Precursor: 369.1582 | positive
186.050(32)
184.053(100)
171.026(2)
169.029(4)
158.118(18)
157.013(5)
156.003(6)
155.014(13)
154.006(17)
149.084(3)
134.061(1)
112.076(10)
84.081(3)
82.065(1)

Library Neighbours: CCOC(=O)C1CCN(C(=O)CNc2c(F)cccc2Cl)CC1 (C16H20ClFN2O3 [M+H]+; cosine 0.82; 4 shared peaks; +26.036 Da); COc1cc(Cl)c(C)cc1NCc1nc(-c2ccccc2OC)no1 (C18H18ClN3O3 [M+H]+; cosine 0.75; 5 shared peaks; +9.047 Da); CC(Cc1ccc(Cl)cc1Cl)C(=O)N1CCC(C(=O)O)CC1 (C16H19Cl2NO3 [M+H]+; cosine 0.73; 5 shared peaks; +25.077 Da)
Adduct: [M+H]+
Formula: C18H25ClN2O4
Fragments: 184.053 C9H11ClNO+; 158.118 C8H16NO2+; 154.006 C7H5ClNO+
Smiles: CCOC(=O)C1CCN(C(=O)C(C)Nc2cc(Cl)ccc2OC)CC1
Instrument: Bruker timsTOF Pro 2
Collision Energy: 40 eV
Ccs: 185.8
